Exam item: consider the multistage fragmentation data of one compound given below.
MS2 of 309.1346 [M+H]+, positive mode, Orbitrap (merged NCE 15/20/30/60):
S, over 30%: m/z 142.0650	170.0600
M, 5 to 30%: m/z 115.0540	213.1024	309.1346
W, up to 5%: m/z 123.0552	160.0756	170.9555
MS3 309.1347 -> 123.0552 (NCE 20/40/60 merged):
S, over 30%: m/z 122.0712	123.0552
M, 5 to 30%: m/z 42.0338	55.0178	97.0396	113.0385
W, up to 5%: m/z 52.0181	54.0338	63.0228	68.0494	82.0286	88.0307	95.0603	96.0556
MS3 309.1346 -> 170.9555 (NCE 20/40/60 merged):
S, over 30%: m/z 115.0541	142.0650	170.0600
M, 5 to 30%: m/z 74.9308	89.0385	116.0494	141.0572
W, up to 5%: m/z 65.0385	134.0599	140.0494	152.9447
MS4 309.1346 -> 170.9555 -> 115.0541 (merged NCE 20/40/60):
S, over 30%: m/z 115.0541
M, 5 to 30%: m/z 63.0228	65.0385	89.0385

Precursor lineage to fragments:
C17H17N4O2+ -(C11H10N2O)-> C6H7N2O+
Best-fit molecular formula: C17H16N4O2. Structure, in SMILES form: O=C(NCCn1ncccc1=O)c1ccc(-n2cccc2)cc1.
